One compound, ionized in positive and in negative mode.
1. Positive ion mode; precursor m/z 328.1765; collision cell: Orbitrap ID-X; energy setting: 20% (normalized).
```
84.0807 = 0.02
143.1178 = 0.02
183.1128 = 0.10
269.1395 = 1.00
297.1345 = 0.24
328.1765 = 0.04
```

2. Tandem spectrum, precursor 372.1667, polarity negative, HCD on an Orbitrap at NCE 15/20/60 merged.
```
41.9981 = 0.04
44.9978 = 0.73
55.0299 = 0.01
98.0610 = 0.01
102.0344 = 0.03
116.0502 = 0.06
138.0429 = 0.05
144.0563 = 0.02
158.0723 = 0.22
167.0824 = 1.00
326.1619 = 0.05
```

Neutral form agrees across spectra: 327.1692 from 328.1765 as [M+H]+, 327.1685 from 372.1667 as [M+HCOO]-.
formula	C17H21N5O2
fragments	from the [M+H]+ precursor, 297.1345 C16H17N4O2+; 269.1395 C15H17N4O+; 183.1128 C9H15N2O2+
smiles	c1(-c2ncn(CC(=O)N3CCCCC3C(=O)NC)n2)ccccc1
